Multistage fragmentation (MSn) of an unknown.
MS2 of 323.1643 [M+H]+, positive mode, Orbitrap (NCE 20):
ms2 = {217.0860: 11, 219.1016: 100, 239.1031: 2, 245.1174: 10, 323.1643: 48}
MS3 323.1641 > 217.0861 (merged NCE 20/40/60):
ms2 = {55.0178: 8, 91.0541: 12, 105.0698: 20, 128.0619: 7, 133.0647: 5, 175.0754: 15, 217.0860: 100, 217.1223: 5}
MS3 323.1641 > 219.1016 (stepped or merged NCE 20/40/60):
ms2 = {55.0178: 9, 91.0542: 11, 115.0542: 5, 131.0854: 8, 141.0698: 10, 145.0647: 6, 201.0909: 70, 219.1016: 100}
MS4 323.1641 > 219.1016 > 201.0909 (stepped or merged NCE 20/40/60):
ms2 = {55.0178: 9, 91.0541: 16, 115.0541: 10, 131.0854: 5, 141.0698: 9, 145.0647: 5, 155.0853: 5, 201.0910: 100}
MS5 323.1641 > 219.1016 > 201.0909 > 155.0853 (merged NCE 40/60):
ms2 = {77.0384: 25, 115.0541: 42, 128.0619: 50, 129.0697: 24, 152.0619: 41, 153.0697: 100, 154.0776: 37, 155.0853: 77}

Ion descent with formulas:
C21H23O3+ -(C8H10)-> C13H13O3+
C21H23O3+ -(C8H8)-> C13H15O3+ -(H2O)-> C13H13O2+ -(CH2O2)-> C12H11+
{"formula": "C21H22O3", "smiles": "O=C1CCCC2=C1C(CCc1ccccc1)C1=C(CCCC1=O)O2"}
